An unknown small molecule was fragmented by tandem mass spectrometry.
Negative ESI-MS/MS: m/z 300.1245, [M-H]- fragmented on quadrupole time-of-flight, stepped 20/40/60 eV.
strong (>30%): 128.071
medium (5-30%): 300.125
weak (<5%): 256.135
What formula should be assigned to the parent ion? C17H18NO4-
MS2 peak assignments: 256.135 C16H18NO2-, 128.071 C6H10NO2-
Give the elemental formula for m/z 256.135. C16H18NO2-
Empirical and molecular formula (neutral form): C17H19NO4
Which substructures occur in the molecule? carboxylic acid, amide, benzene ring, furan
Which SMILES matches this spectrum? Cc1ccc2occ(CC(=O)NC(CC3CC3)C(=O)O)c2c1
Name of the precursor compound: 3-cyclopropyl-2-[2-(5-methyl-1-benzofuran-3-yl)acetamido]propanoic acid
